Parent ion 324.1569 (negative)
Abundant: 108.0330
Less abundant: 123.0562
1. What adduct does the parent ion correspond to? [M+HCOO]-
2. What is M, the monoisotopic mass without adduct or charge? 279.1583
3. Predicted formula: C14H21N3O3
4. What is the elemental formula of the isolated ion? C15H22N3O5-
5. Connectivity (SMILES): c1(OC)ncccc1NC(=O)NC1(CC)CCOCC1
6. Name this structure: 3-(4-ethyloxan-4-yl)-1-(2-methoxypyridin-3-yl)urea
7. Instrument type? Bruker timsTOF Pro 2
8. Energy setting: 40 eV
9. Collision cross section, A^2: 177.8
